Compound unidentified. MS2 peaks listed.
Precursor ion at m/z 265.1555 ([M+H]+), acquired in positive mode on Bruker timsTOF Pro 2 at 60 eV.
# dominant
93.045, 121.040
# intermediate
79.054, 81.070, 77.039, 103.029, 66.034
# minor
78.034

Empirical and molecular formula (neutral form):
C14H20N2O3
Which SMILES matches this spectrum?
CCOC(=O)c1cccnc1NC1CCC(O)CC1
